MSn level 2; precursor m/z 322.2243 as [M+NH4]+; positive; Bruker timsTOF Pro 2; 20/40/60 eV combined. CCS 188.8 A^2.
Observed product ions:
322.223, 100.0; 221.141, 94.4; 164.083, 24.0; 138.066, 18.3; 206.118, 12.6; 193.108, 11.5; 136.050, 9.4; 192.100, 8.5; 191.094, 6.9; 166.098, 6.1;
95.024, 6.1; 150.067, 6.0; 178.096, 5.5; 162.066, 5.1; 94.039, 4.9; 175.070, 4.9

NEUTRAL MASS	304.1899
PRECURSOR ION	C16H28N5O2+
FRAGMENTS	221.141 C11H17N4O+, 193.108 C9H13N4O+, 164.083 C8H10N3O+
FORMULA	C16H24N4O2
RDBE	7
GROUPS	urea, pyrazole
SMILES	Cc1c(C2OCCC2NC(=O)NC2C=CCCC2)cnn1C
